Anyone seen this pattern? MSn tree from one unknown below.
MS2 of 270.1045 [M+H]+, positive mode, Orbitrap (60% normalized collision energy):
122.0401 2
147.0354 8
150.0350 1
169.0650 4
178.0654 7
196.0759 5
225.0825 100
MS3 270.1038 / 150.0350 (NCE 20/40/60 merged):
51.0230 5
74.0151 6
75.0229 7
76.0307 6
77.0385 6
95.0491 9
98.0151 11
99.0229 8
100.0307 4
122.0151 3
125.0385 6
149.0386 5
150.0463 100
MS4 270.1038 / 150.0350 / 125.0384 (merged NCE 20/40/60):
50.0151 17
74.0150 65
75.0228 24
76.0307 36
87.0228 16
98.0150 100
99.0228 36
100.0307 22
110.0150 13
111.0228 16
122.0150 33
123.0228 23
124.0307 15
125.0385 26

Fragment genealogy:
C15H13FN3O+, minus C7H8N2 gives C8H5FNO+
formula: C15H12FN3O
smiles: NC1N=C(c2ccccc2)c2cccc(F)c2NC1=O
